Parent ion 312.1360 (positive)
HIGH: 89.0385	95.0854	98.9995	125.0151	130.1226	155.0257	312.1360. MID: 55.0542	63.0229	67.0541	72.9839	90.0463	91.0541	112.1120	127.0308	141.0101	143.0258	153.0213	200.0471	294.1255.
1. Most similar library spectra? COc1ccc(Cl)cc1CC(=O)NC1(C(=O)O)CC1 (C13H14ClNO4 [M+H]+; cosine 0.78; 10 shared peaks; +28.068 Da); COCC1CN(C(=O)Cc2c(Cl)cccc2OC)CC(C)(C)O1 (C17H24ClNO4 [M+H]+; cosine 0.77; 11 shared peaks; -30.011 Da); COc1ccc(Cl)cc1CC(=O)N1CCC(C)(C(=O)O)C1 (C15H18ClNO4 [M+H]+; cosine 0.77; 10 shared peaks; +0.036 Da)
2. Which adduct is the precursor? [M+H]+
3. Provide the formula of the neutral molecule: C16H22ClNO3
4. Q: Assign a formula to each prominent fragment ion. 155.0257 C8H8ClO+; 130.1226 C7H16NO+; 125.0151 C7H6Cl+; 95.0854 C7H11+; 89.0385 C7H5+
5. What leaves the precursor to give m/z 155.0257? C8H15NO2
6. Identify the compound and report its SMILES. COc1ccc(Cl)cc1CC(=O)NC1CCCCC1CO
7. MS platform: Orbitrap ID-X, MSn scans merged into one pseudo-MS2
8. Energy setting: NCE 20/30/40/60 merged
